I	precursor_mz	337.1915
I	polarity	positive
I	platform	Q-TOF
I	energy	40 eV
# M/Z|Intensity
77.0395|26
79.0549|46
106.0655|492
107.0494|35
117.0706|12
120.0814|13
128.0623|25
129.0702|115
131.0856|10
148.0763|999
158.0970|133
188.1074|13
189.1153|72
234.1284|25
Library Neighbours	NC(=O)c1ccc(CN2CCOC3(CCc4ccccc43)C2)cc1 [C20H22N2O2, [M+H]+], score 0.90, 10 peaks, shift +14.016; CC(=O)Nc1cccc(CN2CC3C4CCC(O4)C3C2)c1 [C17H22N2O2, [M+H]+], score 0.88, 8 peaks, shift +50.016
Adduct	[M+H]+
Formula	C21H24N2O2
Fragments	158.0970 C11H12N+, 148.0763 C9H10NO+, 106.0655 C7H8N+
Diagnostic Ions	77.0395 = phenyl
Groups	amide, tertiary amine, benzene ring, morpholine
Smiles	CC(=O)Nc1cccc(CN2CCOC3(CCc4ccccc43)C2)c1
Name	N-[3-({2,3-dihydrospiro[indene-1,2'-morpholin]-4'-yl}methyl)phenyl]acetamide
